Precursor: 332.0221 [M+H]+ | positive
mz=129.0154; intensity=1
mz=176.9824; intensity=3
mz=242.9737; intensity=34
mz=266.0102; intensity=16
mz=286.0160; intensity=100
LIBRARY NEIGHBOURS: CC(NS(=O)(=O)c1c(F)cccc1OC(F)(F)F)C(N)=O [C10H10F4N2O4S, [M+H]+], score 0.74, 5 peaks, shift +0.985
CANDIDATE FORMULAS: C10H16Cl2NO5P (+1.5 ppm), C10H9F4NO5S (+3.2 ppm), C10H3FN9O2P (+5.1 ppm), C11H8F3N5S2 (-7.5 ppm), C10H11Cl2N7S (-7.7 ppm); 90 CHNOPSFCl formulas within 10 ppm
FORMULA: C10H9F4NO5S
FRAGMENTS: 286.0160 C9H8F4NO3S+, 242.9737 C7H3F4O3S+
SMILES: O=S(=O)(NC(C)C(=O)O)c1c(F)cccc1OC(F)(F)F
NAME: 2-[2-fluoro-6-(trifluoromethoxy)benzenesulfonamido]propanoic acid
INSTRUMENT: Bruker timsTOF Pro 2
COLLISION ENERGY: 20 eV
